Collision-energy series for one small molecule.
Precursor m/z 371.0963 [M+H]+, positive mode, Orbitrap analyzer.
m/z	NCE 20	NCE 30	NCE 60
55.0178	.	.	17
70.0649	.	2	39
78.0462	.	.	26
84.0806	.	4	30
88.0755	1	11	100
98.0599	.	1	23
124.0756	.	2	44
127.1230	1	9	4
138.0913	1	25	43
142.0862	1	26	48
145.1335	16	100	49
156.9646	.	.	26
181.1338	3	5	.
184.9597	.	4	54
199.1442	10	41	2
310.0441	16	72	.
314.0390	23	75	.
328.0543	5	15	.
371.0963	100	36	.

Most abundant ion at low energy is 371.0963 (C16H24BrN2O3+); at high energy it is 88.0755 (C4H10NO+).
Which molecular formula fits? C16H23BrN2O3. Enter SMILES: CC1CN(C(=O)CCOc2ccccc2Br)CCN1CCO.
